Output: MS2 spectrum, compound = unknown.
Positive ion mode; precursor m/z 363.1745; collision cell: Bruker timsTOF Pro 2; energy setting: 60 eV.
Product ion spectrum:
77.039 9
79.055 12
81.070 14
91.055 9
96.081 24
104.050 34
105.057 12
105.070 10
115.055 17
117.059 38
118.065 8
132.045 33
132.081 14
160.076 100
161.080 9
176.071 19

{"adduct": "[M+H]+", "neutral_mass": "362.1664", "precursor_ion": "C19H27N2O3S+", "fragments": "160.076 C10H10NO+, 117.059 C8H7N+, 104.050 C7H6N+", "diagnostic_ions": "77.039 = phenyl", "formula": "C19H26N2O3S", "rdbe": "8", "groups": "lactam, sulfonamide, benzene ring, piperidine", "name": "1-[4-(decahydroquinoline-1-sulfonyl)phenyl]pyrrolidin-2-one", "smiles": "c1cc(N2CCCC2=O)ccc1S(=O)(=O)N1CCCC2CCCCC21"}
